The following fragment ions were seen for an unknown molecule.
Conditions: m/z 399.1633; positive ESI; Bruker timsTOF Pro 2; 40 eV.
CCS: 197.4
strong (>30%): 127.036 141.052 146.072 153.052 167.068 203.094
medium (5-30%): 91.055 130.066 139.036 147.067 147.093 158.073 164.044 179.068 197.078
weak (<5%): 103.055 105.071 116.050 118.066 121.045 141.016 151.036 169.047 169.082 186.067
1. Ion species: [M+H]+
2. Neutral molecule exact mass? 398.1554
3. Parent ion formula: C21H21F2N4O2+
4. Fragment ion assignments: 197.078 C11H11F2O+; 179.068 C11H9F2+; 169.047 C9H7F2O+; 167.068 C10H9F2+; 153.052 C9H7F2+; 141.052 C8H7F2+; 139.036 C8H5F2+; 127.036 C7H5F2+
5. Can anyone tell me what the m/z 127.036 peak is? C7H5F2+
6. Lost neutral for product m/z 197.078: C10H10N4O
7. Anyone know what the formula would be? C21H20F2N4O2
8. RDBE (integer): 13
9. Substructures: amide, benzene ring, aryl fluoride
10. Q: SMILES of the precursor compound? O=C(Cn1cc(-c2ccccc2)nn1)NC1(c2ccc(F)cc2F)CCOCC1
